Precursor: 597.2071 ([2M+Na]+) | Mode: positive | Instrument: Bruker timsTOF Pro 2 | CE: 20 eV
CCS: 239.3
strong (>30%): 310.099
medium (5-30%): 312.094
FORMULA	C15H17N3OS
RDBE	9
